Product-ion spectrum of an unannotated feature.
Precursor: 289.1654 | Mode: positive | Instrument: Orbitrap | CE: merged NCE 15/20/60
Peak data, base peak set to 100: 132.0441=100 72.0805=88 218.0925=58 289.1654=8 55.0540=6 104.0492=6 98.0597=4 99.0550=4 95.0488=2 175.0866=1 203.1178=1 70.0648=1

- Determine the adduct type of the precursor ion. [M+H]+
- Which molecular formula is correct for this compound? C15H20N4O2
- SMILES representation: O=C1NCCN1Cc1ccccc1NC(=O)N1CCCC1
